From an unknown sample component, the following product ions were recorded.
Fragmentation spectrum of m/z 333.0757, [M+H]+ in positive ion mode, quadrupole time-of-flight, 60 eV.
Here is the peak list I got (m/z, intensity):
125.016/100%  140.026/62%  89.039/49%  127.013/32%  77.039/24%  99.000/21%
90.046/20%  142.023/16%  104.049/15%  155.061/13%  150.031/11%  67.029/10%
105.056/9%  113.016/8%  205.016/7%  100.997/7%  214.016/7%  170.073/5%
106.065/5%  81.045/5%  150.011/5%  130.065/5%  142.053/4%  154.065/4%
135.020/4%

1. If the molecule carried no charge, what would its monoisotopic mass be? 332.0676
2. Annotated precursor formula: C15H14ClN4O3+
3. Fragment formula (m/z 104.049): C7H6N+
4. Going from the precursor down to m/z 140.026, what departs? C8H7N3O3
5. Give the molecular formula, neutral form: C15H13ClN4O3
6. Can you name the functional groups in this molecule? amide; benzene ring; aryl chloride
7. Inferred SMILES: O=c1c2noc(C)c2c(C(=O)Nc2cccc(Cl)c2C)nn1C
